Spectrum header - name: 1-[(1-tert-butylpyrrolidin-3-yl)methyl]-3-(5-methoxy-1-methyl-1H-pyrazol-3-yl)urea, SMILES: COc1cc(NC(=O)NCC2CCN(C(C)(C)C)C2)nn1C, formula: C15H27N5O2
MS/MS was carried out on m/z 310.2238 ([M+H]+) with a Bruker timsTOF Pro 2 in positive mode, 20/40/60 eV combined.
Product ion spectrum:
{"mass_to_charge": [84.0815, 101.1080, 111.0196, 127.0874, 128.0828, 138.0307, 139.0384, 154.0622, 157.1706, 183.1500, 254.1619, 310.2240],
 "height": [6, 12, 5, 12, 24, 6, 17, 100, 15, 12, 7, 98]}
